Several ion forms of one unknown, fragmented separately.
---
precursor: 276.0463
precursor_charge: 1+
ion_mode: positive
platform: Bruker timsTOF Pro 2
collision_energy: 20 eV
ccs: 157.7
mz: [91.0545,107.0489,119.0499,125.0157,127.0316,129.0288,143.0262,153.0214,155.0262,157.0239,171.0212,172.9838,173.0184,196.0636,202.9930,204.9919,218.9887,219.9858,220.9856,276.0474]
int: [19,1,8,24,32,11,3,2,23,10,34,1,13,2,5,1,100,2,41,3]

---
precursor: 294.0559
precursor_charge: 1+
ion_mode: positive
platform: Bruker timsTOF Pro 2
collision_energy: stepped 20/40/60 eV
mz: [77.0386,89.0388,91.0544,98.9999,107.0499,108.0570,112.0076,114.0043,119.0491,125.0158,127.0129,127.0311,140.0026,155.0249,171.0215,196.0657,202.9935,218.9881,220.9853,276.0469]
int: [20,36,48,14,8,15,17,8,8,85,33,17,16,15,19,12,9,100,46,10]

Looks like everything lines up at 293.0496 from 276.0463 as [M+H-H2O]+, 293.0486 from 294.0559 as [M+H]+ neutral.
{"formula": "C11H16ClNO4S", "fragments": "from the [M+H]+ precursor, 218.9881 C8H8ClO3S+; 125.0158 C7H6Cl+; 91.0544 C7H7+; 89.0388 C7H5+; 77.0386 C6H5+", "smiles": "COc1cc(C)c(Cl)cc1S(=O)(=O)NCC(C)O", "name": "5-chloro-N-(2-hydroxypropyl)-2-methoxy-4-methylbenzene-1-sulfonamide"}
